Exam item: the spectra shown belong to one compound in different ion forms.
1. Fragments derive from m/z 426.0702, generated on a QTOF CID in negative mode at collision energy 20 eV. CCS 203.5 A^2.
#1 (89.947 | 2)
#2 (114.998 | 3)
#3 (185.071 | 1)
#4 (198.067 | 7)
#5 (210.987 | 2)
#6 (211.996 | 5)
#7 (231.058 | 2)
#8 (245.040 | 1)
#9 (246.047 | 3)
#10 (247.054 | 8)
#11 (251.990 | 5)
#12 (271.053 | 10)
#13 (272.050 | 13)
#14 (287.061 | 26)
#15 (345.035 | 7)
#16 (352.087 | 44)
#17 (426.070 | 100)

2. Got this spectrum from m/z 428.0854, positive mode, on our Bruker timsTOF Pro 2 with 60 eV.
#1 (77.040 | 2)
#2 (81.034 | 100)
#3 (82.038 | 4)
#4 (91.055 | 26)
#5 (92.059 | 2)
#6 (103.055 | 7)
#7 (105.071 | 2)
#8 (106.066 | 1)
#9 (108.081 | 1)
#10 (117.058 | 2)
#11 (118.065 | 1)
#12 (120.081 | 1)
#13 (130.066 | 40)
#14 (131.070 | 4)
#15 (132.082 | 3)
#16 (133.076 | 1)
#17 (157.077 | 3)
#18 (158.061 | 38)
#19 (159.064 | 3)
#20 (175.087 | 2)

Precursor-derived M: 427.0775 from 426.0702 as [M-H]-, 427.0781 from 428.0854 as [M+H]+.
- MolecularFormula: C19H17N5O3S2
- Fragment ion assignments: from the [M+H]+ precursor, 158.061 C10H8NO+, 157.077 C10H9N2+, 130.066 C9H8N+, 91.055 C7H7+, 81.034 C5H5O+
- Propose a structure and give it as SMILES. Cc1ccc(-c2cc(NC(=O)CSc3nnc(NCc4ccco4)s3)on2)cc1
